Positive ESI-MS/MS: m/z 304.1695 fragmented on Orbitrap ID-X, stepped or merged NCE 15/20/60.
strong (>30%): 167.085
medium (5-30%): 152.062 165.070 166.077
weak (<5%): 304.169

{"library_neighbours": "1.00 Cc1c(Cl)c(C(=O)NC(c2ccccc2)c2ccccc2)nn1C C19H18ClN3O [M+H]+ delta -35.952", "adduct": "[M+H]+", "neutral_mass": "303.1623", "formula": "C21H21NO", "rdbe": "12", "groups": "methoxy, secondary amine, benzene ring", "smiles": "COc1ccccc1CNC(c1ccccc1)c1ccccc1", "name": "N-benzhydryl-N-(2-methoxybenzyl)amine"}
